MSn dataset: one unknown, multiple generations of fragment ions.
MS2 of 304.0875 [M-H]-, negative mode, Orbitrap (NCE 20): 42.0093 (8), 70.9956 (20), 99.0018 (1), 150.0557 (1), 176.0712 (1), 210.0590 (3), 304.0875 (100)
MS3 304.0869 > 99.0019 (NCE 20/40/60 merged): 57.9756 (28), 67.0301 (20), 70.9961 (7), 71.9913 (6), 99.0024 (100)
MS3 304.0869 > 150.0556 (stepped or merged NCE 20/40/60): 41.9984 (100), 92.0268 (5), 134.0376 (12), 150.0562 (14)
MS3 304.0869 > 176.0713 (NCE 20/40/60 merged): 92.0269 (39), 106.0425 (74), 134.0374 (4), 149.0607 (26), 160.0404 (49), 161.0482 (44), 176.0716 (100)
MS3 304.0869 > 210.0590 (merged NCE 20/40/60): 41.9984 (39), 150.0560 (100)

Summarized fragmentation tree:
C13H14N5O2S- -(C5H6N4S)-> C8H8NO2-
C13H14N5O2S- -(C3H4N4S)-> C10H10NO2-
C13H14N5O2S- -(C3H2N4)-> C10H12NO2S-
1. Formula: C13H15N5O2S
2. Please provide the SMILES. COc1ccc(C(=O)N2CCSCC2c2nn[nH]n2)cc1
